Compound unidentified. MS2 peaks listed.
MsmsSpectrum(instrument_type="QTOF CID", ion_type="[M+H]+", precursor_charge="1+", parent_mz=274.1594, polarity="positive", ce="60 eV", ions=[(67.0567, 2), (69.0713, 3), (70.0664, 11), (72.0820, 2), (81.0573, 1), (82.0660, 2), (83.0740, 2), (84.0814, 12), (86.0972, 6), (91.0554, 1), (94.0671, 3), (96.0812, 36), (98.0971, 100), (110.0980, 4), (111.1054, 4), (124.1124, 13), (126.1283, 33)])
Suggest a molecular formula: C12H23N3O2S
Annotated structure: C1CCCN(CC(C)NS(=O)(=O)CCCC#N)C1
